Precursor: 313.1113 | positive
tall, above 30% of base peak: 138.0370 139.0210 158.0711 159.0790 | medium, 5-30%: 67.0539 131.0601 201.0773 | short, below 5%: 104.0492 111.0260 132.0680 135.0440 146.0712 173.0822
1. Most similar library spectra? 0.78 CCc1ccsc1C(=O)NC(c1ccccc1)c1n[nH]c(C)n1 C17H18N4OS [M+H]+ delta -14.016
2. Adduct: [M+H]+
3. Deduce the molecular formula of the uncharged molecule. C16H16N4OS
4. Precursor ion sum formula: C16H17N4OS+
5. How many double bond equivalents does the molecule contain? 11
6. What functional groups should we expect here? amide; pyridine; thiophene; imidazole
7. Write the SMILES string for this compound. Cc1cc(C(=O)NCc2ccc(-n3ccnc3)nc2)sc1C
8. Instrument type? Orbitrap ID-X
9. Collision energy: 60% (normalized)
